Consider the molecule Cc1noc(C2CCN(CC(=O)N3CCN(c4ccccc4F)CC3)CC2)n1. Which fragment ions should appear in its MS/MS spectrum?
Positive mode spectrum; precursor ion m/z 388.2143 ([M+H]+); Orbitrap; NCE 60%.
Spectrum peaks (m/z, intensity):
180.113 : 100
69.044 : 76
137.071 : 64
96.080 : 47
83.024 : 6
53.038 : 6
80.049 : 5
124.075 : 5
83.060 : 4
109.076 : 4
81.033 : 4
94.065 : 3
44.049 : 2
68.049 : 2
